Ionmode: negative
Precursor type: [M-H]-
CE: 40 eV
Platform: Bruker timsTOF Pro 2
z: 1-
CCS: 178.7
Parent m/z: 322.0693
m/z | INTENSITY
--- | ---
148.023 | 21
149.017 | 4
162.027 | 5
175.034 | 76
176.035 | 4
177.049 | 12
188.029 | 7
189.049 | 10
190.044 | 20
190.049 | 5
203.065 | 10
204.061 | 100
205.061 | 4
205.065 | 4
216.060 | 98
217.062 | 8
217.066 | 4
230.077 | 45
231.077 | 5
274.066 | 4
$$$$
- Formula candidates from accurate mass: C14H17N3O2S2 (+1.1 ppm), C13H19ClFNO3S (+2.3 ppm), C12H19FNO4PS (+2.9 ppm), C11H15F2N3O4S (+4.5 ppm), C18H13NO5 (-8.7 ppm); 72 CHNOPSFCl formulas within 10 ppm
- What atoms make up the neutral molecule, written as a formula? C14H17N3O2S2
- Annotate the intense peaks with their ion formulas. 230.077 C12H12N3S-, 216.060 C11H10N3S-, 204.061 C10H10N3S-, 203.065 C11H11N2S-, 190.044 C9H8N3S-, 189.049 C10H9N2S-, 177.049 C9H9N2S-, 175.034 C9H7N2S-
- Which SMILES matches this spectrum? CSCCC(Nc1ncnc2sc3c(c12)CCC3)C(=O)O
